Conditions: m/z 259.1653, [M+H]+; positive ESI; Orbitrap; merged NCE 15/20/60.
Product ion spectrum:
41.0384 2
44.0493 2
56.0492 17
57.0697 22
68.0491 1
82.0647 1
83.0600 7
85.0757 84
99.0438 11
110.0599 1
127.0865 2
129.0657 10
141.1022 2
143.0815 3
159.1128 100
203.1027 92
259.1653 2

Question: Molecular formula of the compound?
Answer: C12H22N2O4
Question: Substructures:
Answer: ester, methoxy, secondary amine, carbamate, piperazine
Question: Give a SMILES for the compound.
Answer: COC(=O)CC1CN(C(=O)OC(C)(C)C)CCN1
